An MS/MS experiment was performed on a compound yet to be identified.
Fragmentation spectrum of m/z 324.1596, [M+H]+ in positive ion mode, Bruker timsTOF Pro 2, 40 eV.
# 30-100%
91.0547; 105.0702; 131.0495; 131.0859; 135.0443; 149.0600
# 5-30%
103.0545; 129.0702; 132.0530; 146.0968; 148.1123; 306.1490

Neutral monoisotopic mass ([M+H]+): 324.1596 - 1.0073 = 323.1523 Da
Mass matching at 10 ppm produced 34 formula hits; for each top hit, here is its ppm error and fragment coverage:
C20H21NO3 +0.6 ppm, 98%
C17H22FNO4 -3.0 ppm, 94%
C14H22N5O2P +3.8 ppm, 98%
C13H18FN7O2 +5.3 ppm, 98%
C17H25NO3S -9.9 ppm, 94%
Coverage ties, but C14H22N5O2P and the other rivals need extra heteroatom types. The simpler C20H21NO3 is right (+0.6 ppm; RDBE 11).
Assigned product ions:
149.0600 C9H9O2+, loss of C11H13NO
135.0443 C8H7O2+, loss of C12H15NO
131.0859 C10H11+, loss of C10H11NO3
131.0495 C9H7O+, loss of C11H15NO2
105.0702 C8H9+, loss of C12H13NO3
Annotation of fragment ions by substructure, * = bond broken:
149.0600 *CCc1ccc(C(=O)O)cc1
135.0443 *Cc1ccc(C(=O)O)cc1
131.0859 *CCC(C*)c1ccccc1
Record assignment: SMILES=O=C(O)c1ccc(CCC(=O)N2CCC(c3ccccc3)C2)cc1; formula=C20H21NO3
